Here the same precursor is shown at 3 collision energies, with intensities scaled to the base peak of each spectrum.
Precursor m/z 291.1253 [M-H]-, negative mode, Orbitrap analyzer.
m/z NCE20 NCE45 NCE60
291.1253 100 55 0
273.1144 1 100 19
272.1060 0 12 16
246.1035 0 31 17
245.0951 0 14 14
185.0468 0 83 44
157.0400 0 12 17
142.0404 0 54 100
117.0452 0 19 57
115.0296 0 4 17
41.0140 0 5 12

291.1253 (C17H15N4O-) is most intense at low collision energy but is overtaken by 142.0404 (C8H4N3-) at high collision energy.
1. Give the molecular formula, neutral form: C17H16N4O
2. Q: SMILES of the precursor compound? O=C(Nc1ccccc1-c1ncn[nH]1)c1cc(C)cc(C)c1
